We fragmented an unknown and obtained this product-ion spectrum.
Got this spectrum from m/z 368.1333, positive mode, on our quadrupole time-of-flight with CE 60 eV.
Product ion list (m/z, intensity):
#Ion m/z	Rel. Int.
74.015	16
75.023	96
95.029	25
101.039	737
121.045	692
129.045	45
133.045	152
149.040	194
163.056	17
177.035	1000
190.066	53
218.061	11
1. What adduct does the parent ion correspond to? [M+H]+
2. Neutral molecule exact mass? 367.1254
3. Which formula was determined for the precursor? C18H23FNO4S+
4. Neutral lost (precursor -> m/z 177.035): C8H17NO2S
5. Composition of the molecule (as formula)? C18H22FNO4S
6. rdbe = 8
7. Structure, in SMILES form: c1(C)c(C(=O)N(CC(C)C)C2CCS(=O)(=O)C2)oc2ccc(F)cc12
